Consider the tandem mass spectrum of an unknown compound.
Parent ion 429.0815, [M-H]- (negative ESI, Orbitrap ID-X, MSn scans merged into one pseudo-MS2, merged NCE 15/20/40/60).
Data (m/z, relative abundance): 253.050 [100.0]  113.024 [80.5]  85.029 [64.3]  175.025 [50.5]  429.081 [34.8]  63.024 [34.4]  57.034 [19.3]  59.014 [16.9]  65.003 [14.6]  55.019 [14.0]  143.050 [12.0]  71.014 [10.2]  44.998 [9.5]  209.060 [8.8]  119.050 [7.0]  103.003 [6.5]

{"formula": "C21H18O10", "smiles": "O=C(O)C1OC(Oc2cc(O)c3c(=O)cc(-c4ccccc4)oc3c2)C(O)C(O)C1O", "name": "Chrysin 7-glucuronide", "main_family": "Lamiaceae"}
